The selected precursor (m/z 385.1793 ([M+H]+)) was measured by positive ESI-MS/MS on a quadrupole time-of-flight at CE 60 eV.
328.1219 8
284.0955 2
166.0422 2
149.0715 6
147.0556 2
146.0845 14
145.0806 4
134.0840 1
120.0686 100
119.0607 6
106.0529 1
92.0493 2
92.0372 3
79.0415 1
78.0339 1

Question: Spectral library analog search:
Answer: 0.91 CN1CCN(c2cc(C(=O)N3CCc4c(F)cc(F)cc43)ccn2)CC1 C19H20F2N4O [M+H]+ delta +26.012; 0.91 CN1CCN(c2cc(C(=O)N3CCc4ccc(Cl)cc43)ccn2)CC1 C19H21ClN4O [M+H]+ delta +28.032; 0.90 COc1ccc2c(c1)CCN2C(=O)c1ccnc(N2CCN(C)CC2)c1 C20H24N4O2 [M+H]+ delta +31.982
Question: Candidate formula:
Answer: C21H25ClN4O
Question: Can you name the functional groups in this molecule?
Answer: amide, tertiary amine, benzene ring, pyridine, piperazine, aryl chloride
Question: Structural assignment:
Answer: c1(N2CCN(C)CC2)cc(C(=O)N2CC(C)(C)c3c(Cl)cccc32)ccn1
Question: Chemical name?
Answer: 4-chloro-3,3-dimethyl-1-[2-(4-methylpiperazin-1-yl)pyridine-4-carbonyl]-2,3-dihydro-1H-indole
